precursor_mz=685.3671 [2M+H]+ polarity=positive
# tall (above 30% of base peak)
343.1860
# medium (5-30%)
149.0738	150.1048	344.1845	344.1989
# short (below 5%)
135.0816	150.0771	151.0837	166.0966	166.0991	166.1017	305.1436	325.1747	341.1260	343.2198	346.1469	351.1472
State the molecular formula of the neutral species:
C17H22N6O2
Putative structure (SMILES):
c1c(C(=O)NC2CCCN(c3ccnn3C)C2=O)ccnc1N(C)C
MS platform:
Bruker timsTOF Pro 2
Collision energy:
stepped 20/40/60 eV
Collision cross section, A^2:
252.8
